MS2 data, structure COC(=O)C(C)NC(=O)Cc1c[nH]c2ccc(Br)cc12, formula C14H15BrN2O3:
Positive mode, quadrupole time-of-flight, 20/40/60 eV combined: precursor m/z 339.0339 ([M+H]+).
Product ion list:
207.9763 (100), 129.0579 (32), 104.0710 (17), 279.0132 (7), 102.0468 (4), 128.0496 (3), 339.0351 (2)
CCS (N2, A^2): 241.4
